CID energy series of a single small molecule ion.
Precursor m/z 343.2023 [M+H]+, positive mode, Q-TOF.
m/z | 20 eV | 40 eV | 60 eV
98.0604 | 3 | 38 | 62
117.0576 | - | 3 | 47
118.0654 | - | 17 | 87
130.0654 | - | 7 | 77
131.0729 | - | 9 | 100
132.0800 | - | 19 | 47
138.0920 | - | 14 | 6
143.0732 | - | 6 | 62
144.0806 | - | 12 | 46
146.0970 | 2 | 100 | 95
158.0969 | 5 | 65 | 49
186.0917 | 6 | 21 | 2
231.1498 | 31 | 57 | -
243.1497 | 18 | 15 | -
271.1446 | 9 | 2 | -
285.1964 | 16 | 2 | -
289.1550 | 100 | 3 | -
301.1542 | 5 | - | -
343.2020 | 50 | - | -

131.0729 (C9H9N+) becomes the base peak at high energy, while 289.1550 (C16H21N2O3+) holds that role at low energy.
{"fragments": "289.1550 C16H21N2O3+; 285.1964 C18H25N2O+; 243.1497 C15H19N2O+; 231.1498 C14H19N2O+; 186.0917 C12H12NO+; 158.0969 C11H12N+; 146.0970 C10H12N+; 144.0806 C10H10N+", "formula": "C20H26N2O3", "smiles": "O=C1CCCN1CCC1CN(C(=O)COCC2CC2)c2ccccc21"}
